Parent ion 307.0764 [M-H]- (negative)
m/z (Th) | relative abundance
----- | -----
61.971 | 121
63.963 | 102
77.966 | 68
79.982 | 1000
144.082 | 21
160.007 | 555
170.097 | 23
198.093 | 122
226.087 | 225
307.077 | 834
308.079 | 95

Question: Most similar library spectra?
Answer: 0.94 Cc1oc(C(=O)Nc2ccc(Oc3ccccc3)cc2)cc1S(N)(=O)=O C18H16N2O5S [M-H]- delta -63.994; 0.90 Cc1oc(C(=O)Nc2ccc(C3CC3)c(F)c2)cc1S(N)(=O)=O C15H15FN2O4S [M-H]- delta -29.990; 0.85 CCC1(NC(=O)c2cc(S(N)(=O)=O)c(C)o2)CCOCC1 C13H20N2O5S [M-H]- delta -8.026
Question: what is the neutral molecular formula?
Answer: C14H16N2O4S
Question: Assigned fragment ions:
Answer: 226.087 C14H12NO2-; 198.093 C13H12NO-; 160.007 C5H6NO3S-; 79.982 H2NO2S-; 61.971 NOS-
Question: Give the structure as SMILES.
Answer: CCc1ccc(NC(=O)c2cc(S(N)(=O)=O)c(C)o2)cc1
Question: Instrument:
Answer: Bruker timsTOF Pro 2
Question: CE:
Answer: stepped 20/40/60 eV
Question: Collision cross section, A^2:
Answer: 182.9
